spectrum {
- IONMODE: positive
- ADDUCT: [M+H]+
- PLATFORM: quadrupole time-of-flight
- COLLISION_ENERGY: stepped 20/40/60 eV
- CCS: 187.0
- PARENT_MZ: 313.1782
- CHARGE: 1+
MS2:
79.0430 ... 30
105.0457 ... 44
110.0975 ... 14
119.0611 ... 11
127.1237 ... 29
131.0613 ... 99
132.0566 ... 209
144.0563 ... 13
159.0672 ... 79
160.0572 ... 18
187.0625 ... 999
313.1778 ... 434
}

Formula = C16H20N6O
Groups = primary amine; urea; pyridine; pyrrolidine; pyrazole
Smiles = C12(CCC1)CN(C(=O)Nc1cnn(-c3ccncc3)c1)CC2N
